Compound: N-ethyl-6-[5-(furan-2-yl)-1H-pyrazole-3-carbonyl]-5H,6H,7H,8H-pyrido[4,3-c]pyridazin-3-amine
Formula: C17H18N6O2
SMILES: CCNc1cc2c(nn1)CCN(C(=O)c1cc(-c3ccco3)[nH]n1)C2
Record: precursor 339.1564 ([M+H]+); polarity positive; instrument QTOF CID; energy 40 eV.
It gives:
major (above 30% of base peak): [178.122	177.115 [C9H13N4+]	161.036 [C8H5N2O2+]]
moderate (5-30%): [163.098 [C8H11N4+]	149.084 [C7H9N4+]	162.103 [C9H12N3+]	339.157 [C17H19N6O2+]	205.108 [C10H13N4O+]	134.073 [C7H8N3+]	150.102 [C8H12N3+]]
minor (below 5%): [151.110	122.072 [C6H8N3+]	120.079	77.040	160.053 [C8H6N3O+]	119.074	134.098]
